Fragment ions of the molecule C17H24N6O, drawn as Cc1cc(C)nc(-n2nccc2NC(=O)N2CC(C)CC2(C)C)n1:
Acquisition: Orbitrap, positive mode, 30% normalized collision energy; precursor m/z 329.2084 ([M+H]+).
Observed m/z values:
strong (>30%): 97.101 [C7H13+] 98.096 [C6H12N+] 140.107 [C8H14NO+] 190.109 [C9H12N5+] 216.088 [C10H10N5O+]
medium (5-30%): 55.054 [C4H7+] 83.049 [C5H7O+] 114.128 [C7H16N+]
weak (<5%): 69.070 [C5H9+] 98.060 [C5H8NO+] 173.071 205.145 [C11H17N4+]
